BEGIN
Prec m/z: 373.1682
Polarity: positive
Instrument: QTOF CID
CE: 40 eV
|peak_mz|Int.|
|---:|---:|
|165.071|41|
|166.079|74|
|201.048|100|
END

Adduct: [M+H]+
Neutral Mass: 372.1605
Precursor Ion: C21H26ClN2O2+
Formula: C21H25ClN2O2
Groups: carboxylic acid, tertiary amine, benzene ring, piperazine, aryl chloride
Smiles: C1CN(C(c2ccccc2)c2ccccc2Cl)CCN1CCCC(=O)O
